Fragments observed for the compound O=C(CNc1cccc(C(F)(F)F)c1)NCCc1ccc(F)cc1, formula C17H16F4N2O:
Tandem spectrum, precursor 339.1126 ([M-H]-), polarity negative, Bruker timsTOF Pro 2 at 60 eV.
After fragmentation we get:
strong (>30%): 145.0286 160.0400 109.0523
medium (5-30%): 145.0534 [C9H7NO-] 109.0472 109.0442 [C7H6F-]
weak (<5%): 123.0918 [C7H11N2-]
CCS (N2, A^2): 181.4
